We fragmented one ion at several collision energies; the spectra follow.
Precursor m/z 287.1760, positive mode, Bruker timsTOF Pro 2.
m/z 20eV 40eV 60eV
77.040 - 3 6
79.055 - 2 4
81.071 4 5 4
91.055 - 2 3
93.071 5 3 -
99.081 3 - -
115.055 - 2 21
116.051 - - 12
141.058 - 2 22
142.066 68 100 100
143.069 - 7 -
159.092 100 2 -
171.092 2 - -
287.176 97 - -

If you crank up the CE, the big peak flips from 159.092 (C10H11N2+) to 142.066 (C10H8N+).
{"adduct": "[M+H]+", "fragments": "159.092 C10H11N2+; 142.066 C10H8N+; 141.058 C10H7N+", "formula": "C17H22N2O2", "smiles": "OCCC1(NCc2cccc3cccnc23)CCOCC1"}
